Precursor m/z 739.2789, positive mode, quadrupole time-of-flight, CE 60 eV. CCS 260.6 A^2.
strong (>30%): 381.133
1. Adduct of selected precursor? [2M+Na]+
2. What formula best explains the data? C18H19FN4O3
3. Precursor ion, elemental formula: C36H38F2N8NaO6+
4. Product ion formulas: 381.133 C18H19FN4NaO3+
